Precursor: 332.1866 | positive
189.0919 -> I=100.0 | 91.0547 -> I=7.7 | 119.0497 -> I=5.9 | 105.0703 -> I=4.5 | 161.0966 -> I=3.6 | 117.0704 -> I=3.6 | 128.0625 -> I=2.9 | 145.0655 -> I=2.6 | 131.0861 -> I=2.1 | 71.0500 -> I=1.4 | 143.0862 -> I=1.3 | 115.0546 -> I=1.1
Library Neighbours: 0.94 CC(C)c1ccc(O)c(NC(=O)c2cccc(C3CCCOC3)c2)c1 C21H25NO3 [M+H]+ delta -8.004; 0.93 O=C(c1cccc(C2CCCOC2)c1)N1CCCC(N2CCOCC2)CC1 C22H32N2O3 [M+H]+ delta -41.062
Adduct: [M+H]+
Formula: C19H25NO4
Smiles: CCOC(=O)C1CCCN1C(=O)c1cccc(C2CCCOC2)c1
Instrument: Bruker timsTOF Pro 2
Collision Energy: 40 eV
Ccs: 182.4
